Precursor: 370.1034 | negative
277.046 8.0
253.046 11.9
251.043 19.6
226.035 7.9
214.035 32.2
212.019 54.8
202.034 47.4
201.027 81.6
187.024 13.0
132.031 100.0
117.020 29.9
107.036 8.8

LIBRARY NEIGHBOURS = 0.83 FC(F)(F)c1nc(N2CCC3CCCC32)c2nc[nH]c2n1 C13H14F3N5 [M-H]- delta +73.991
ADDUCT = [M-H]-
FORMULA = C17H12F3N7
SMILES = FC(F)(F)c1nc(N2Cc3cnn(-c4ccccc4)c3C2)c2[nH]cnc2n1
INSTRUMENT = Orbitrap ID-X
COLLISION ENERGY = NCE 60
